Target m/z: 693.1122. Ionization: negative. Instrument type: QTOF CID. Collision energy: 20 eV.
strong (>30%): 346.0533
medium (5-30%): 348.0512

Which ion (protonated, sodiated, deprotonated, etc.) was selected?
[2M-H]-
Best-fit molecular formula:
C15H14ClN5OS
Annotated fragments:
346.0533 C15H13ClN5OS-
